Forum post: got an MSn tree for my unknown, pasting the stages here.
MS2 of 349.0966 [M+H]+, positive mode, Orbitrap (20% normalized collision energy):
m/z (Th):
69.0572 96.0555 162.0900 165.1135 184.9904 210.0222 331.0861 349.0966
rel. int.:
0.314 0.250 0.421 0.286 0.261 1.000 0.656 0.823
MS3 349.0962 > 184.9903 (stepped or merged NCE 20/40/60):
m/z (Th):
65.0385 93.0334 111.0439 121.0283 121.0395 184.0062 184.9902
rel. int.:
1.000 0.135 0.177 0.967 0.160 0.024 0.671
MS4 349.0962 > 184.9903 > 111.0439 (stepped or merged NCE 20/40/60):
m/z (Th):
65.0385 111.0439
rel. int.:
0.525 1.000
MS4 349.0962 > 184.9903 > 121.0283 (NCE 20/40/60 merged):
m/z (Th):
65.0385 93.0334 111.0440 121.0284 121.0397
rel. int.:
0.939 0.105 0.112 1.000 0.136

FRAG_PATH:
C15H17N4O4S+ -(C8H12N4)-> C7H5O4S+ -(O2S)-> C7H5O2+
Q: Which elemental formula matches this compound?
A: C15H16N4O4S
Q: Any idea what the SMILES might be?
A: N1(S(=O)(=O)c2ccccc2C(=O)O)CCN(c2cnccn2)CC1
